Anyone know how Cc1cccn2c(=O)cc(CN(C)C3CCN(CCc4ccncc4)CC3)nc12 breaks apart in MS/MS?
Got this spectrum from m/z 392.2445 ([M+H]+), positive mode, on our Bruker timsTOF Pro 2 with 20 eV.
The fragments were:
tall [> 30 %]: 96.0812 [C6H10N+] 299.1874 [C17H23N4O+] 392.2452 [C23H30N5O+] | medium [5–30 %]: 189.1396 [C12H17N2+] 256.1451 [C15H18N3O+] | short [≤ 5 %]: 287.1895 [C16H23N4O+]
Collision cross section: 190.9
